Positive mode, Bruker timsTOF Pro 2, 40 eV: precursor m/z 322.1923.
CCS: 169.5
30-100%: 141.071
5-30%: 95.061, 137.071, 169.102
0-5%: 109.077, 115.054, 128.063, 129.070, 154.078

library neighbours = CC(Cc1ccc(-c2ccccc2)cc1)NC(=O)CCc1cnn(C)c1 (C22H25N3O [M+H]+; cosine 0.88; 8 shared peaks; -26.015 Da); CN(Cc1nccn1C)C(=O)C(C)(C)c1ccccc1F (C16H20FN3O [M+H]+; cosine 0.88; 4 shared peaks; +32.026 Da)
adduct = [M+H]+
formula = C20H23N3O
name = 3-(1-methyl-1H-pyrazol-4-yl)-N-[1-(naphthalen-2-yl)propan-2-yl]propanamide
smiles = CC(Cc1ccc2ccccc2c1)NC(=O)CCc1cnn(C)c1
